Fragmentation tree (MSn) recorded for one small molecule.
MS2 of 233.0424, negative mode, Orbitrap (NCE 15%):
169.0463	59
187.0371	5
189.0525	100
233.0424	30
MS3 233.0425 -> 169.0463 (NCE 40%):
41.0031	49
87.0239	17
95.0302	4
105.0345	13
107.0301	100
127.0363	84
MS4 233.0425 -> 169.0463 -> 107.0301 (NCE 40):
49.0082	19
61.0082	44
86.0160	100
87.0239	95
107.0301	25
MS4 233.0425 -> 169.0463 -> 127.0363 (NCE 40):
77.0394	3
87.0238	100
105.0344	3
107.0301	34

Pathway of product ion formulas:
C10H8F3O3- -(CHFO2)-> C9H7F2O- -(C2H3FO)-> C7H4F-
C10H8F3O3- -(CHFO2)-> C9H7F2O- -(C2H2O)-> C7H5F2-
Which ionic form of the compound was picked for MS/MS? [M-H]-. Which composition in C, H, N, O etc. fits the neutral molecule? C10H9F3O3. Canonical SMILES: CC(O)(C(=O)O)c1cccc(C(F)(F)F)c1.
